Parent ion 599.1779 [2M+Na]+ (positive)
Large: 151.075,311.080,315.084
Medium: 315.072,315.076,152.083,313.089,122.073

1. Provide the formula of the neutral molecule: C15H16N2O2S
2. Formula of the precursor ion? C30H32N4NaO4S2+
3. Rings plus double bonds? 9
4. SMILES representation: N(CC=C)(CC=C)C(=O)c1nc(-c2ccco2)sc1C
5. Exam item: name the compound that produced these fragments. 2-(furan-2-yl)-5-methyl-N,N-bis(prop-2-en-1-yl)-1,3-thiazole-4-carboxamide
6. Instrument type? Bruker timsTOF Pro 2
7. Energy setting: stepped 20/40/60 eV
8. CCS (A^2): 242.0
